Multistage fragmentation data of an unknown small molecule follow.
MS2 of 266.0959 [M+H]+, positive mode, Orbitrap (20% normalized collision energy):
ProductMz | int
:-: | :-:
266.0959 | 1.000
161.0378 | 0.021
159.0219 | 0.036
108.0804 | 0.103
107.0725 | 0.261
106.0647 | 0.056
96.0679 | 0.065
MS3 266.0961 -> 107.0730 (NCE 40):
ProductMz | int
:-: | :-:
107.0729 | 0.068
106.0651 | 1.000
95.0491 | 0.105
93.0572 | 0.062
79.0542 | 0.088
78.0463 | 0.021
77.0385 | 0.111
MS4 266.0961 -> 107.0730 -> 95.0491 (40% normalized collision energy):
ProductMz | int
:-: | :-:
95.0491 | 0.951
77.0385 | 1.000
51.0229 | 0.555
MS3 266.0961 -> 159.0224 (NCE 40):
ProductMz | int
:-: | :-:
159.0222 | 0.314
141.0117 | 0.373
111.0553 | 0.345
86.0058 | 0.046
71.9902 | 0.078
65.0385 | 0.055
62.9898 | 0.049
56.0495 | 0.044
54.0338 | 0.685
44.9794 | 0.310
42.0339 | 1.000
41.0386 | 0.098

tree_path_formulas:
C12H16N3O2S+ -(C5H7N2O2S)-> C7H9N+
C12H16N3O2S+ -(C7H9N)-> C5H7N2O2S+
- Formula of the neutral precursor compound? C12H15N3O2S
- Candidate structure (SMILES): c1cccc(N(C)S(=O)(=O)c2c(C)n[nH]c2C)c1
